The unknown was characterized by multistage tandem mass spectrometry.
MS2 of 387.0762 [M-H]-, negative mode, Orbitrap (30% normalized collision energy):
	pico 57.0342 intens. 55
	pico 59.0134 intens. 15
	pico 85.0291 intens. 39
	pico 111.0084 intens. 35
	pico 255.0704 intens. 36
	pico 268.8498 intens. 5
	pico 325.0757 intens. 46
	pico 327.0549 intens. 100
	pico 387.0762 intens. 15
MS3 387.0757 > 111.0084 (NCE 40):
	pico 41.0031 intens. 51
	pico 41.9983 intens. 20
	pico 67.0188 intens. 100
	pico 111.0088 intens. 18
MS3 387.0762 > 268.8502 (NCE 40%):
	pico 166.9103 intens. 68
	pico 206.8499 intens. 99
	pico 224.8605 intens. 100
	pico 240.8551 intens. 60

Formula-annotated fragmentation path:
C18H21Cl2O5- -(C13H18Cl2O2)-> C5H3O3-
FORMULA	C18H22Cl2O5
SMILES	O=C(O)CC1(O)CC(CCCCCCc2ccc(Cl)cc2Cl)OC1=O
